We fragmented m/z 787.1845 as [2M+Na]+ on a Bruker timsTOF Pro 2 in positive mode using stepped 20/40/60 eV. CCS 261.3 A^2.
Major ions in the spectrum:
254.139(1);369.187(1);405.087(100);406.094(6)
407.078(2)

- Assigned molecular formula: C15H18F4N2O3S
- Write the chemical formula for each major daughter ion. 405.087 C15H18F4N2NaO3S+
